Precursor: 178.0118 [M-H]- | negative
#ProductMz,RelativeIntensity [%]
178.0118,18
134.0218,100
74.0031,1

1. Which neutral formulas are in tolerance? C6H4F3NO2 (-1.9 ppm), C4H9N3OS2 (+2.1 ppm), C9H3F2NO (+4.5 ppm)
2. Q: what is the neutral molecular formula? C6H4F3NO2
3. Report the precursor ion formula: C6H3F3NO2-
4. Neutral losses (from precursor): CO2 (carbon dioxide) to 134.0218
5. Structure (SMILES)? O=C(O)c1c[nH]c(C(F)(F)F)c1
6. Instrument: Orbitrap ID-X
7. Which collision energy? merged NCE 20/30/60
